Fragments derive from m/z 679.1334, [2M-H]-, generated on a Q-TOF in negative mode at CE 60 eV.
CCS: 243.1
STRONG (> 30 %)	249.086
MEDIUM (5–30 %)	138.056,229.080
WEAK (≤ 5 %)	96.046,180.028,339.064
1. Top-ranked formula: C12H15F3N2O4S
2. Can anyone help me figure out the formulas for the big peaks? 138.056 C7H8NO2-; 96.046 C5H6NO-
3. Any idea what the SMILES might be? O=C(NC1(C(=O)O)CCSC1)C1CC(=O)N(CC(F)(F)F)C1
